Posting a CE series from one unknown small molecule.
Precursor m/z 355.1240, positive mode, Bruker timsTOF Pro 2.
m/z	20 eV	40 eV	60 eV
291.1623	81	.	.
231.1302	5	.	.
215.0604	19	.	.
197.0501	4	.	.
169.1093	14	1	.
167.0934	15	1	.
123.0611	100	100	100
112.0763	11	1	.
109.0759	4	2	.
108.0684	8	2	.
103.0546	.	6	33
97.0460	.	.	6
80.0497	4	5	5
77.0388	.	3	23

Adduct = [M+H]+
Formula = C15H19FN4O3S
Smiles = COC1CN(S(=O)(=O)Cc2ccc(C)cc2F)CC1c1c[nH]nn1
